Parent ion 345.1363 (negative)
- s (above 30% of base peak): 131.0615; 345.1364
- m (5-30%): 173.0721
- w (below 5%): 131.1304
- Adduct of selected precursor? [M-H]-
- Give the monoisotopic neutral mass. 346.1430
- Top-ranked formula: C20H18N4O2
- Determine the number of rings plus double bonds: 14
- Which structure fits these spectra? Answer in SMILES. O=C(CCCc1nc(-c2ccccc2)no1)Nc1ccc(CC#N)cc1
- Instrument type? Bruker timsTOF Pro 2
- CE: 20 eV
- Collision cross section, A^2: 197.9
